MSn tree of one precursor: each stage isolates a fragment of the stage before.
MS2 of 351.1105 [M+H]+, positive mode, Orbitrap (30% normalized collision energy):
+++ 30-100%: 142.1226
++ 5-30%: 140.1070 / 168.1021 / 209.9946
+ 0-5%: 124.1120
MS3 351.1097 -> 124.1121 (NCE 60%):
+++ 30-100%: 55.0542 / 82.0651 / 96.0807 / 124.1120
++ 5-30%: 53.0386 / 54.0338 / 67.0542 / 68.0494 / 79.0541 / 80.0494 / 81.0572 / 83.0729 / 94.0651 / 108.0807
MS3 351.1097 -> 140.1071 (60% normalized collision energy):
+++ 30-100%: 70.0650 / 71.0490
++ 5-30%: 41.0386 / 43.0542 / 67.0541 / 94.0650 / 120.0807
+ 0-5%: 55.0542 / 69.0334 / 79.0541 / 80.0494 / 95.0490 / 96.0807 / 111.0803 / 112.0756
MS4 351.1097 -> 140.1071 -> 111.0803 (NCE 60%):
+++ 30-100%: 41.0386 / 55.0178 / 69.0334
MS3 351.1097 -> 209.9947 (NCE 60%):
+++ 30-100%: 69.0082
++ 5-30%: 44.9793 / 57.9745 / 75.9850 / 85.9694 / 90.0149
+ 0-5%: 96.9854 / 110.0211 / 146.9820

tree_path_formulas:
C13H18F3N4O2S+ -(C5H4F3N3O2S)-> C8H14N+
C13H18F3N4O2S+ -(C5H4F3N3OS)-> C8H14NO+ -(CH3N)-> C7H11O+
C13H18F3N4O2S+ -(C8H15NO)-> C5H3F3N3OS+
FORMULA	C13H17F3N4O2S
SMILES	O=C(Nc1nnc(CC(F)(F)F)s1)N1CCCC1C1CCCO1
